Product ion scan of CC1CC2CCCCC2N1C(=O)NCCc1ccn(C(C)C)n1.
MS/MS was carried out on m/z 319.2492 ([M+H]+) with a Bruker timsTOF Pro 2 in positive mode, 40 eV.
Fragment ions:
mz:67.055 ab:14 (C5H7+) / mz:79.054 ab:9 (C6H7+) / mz:81.070 ab:100 (C6H9+) / mz:95.061 ab:42 (C5H7N2+) / mz:95.086 ab:9 (C7H11+) / mz:123.081 ab:6 (C8H11O+) / mz:123.118 ab:51 (C9H15+) / mz:138.067 ab:93 (C6H8N3O+) / mz:138.128 ab:3 (C9H16N+) / mz:140.144 ab:27 (C9H18N+) / mz:166.123 ab:58 (C10H16NO+) / mz:180.114 ab:11 (C9H14N3O+)
Ion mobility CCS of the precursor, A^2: 180.5
